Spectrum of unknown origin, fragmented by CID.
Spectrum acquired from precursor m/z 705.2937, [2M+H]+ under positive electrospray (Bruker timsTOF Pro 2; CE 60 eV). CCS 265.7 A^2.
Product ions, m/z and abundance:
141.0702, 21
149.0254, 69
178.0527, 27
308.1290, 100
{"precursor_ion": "C40H41N4O8+", "formula": "C20H20N2O4", "rdbe": "12", "smiles": "NC(=O)C1(c2ccccc2)CCN(C(=O)c2ccc(C(=O)O)cc2)CC1"}
